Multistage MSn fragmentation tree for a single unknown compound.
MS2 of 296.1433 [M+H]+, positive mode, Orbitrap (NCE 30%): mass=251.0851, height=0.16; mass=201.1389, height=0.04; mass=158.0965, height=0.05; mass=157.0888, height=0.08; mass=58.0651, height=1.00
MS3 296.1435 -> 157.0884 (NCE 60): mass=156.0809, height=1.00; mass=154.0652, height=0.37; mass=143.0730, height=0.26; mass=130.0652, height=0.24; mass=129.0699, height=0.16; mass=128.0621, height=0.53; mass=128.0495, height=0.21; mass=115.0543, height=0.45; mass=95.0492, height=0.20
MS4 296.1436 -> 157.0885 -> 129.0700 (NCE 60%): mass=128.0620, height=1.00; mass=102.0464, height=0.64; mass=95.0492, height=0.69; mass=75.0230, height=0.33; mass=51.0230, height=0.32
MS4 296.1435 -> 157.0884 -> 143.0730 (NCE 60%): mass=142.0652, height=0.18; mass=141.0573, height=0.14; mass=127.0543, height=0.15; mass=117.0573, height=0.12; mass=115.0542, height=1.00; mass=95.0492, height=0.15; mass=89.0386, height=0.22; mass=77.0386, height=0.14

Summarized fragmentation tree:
C14H22N3O2S+ -(C3H11N2O2S)-> C11H11N+ -(CH2N)-> C10H9+
C14H22N3O2S+ -(C3H11N2O2S)-> C11H11N+ -(CH2)-> C10H9N+
Give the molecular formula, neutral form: C14H21N3O2S. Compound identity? sumatriptan. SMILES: CNS(=O)(=O)Cc1ccc2[nH]cc(CCN(C)C)c2c1.
